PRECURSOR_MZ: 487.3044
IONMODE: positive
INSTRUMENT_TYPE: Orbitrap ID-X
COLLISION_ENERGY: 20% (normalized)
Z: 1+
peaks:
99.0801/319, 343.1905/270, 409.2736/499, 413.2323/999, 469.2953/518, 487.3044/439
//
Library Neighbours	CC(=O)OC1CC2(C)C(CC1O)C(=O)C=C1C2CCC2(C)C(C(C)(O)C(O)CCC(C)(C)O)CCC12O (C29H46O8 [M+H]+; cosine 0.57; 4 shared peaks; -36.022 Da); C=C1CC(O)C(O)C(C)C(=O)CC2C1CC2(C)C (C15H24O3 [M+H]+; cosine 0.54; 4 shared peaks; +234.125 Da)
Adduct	[M+H-2H2O]+
Formula	C29H46O8
Groups	ester; ketone; alcohol; steroid-type tetracycle
Name	3-O-Acetyl-20-hydroxyecdysone
Smiles	CC(=O)OC1CC2C(=O)C=C3C(CCC4(C)C(C(C)(O)C(O)CCC(C)(C)O)CCC34O)C2(C)CC1O
Main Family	Asteraceae
